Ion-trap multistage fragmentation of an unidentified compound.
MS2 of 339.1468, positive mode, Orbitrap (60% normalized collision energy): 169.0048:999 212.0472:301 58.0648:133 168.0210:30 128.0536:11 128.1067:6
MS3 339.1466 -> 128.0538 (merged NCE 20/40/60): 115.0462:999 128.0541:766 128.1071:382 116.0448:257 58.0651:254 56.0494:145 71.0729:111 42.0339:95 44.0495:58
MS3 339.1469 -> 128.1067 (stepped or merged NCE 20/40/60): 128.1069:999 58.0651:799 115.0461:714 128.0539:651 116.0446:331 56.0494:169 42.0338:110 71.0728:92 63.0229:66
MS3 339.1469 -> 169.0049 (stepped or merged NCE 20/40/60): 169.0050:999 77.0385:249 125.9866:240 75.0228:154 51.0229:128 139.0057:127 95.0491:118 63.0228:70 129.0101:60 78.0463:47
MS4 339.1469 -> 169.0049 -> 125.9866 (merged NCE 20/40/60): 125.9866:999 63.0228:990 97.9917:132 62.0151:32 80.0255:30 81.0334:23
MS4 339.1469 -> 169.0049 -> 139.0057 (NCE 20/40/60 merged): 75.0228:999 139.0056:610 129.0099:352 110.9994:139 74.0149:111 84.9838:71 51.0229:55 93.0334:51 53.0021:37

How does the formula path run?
C17H24ClN2O3+ -(C10H10ClNO2)-> C7H14NO+
C17H24ClN2O3+ -(C9H18N2O)-> C8H6ClO2+ -(C2H3O)-> C6H3ClO+
What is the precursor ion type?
[M+H]+
What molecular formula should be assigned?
C17H23ClN2O3
In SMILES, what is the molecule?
CCN1CCC2(CC1)OCCN2C(=O)c1ccc(OC)c(Cl)c1
Assigned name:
4-(3-chloro-4-methoxybenzoyl)-8-ethyl-1-oxa-4,8-diazaspiro[4.5]decane
